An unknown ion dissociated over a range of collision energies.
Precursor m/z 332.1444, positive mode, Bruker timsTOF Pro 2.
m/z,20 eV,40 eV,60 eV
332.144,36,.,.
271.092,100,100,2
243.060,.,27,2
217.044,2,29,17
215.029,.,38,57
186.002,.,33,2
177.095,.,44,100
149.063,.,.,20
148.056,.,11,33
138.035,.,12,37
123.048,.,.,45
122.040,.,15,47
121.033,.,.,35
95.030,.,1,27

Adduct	[M+H]+
Fragments	271.092 C12H16FN2O2S+; 243.060 C10H12FN2O2S+; 217.044 C8H10FN2O2S+; 215.029 C8H8FN2O2S+; 186.002 C7H5FNO2S+; 148.056 C9H7FN+; 122.040 C7H5FN+; 95.030 C6H4F+
Formula	C14H22FN3O3S
Smiles	CNS(=O)(=O)c1ccc(N2CCC(NCCO)CC2)c(F)c1
